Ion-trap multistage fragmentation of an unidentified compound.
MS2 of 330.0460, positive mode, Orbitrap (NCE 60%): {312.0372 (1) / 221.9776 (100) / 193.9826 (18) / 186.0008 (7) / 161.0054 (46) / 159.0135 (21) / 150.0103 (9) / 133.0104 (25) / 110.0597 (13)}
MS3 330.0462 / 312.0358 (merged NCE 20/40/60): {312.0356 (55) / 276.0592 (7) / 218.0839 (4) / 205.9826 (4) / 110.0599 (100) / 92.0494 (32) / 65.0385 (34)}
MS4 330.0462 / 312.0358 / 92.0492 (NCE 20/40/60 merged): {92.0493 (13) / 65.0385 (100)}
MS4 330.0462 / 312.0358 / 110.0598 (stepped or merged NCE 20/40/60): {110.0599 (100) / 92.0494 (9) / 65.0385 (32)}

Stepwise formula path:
C16H13ClN3OS+, minus H2O gives C16H11ClN3S+, minus C10H5ClN2S gives C6H6N+
{"adduct": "[M+H]+", "formula": "C16H12ClN3OS", "smiles": "C(NC(=O)c1sc(Cl)nc1-c1ccccc1)c1ccccn1"}
